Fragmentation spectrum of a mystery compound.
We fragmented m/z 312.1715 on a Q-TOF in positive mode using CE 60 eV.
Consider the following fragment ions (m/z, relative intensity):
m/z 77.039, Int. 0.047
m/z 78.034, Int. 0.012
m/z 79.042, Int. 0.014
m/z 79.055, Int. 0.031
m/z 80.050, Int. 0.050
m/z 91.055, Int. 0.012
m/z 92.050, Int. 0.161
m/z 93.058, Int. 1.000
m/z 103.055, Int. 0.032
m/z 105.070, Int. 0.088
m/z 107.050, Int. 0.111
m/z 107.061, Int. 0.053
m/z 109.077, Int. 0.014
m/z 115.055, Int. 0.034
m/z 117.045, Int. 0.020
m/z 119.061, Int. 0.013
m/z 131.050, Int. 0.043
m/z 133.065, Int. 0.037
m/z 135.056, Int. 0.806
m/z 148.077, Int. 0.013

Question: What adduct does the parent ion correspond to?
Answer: [M+H]+
Question: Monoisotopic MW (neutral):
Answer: 311.1634
Question: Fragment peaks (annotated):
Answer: 135.056 C7H7N2O+; 93.058 C6H7N+; 92.050 C6H6N+
Question: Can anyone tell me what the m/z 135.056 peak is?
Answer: C7H7N2O+
Question: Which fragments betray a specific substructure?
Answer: 77.039 = phenyl
Question: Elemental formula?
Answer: C18H21N3O2
Question: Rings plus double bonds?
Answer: 10
Question: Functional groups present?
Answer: urea, benzene ring, pyridine
Question: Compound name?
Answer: 3-[(1R,2S)-2-(4-ethoxyphenyl)cyclopropyl]-1-[(pyridin-3-yl)methyl]urea
Question: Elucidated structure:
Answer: CCOc1ccc(C2CC2NC(=O)NCc2cccnc2)cc1
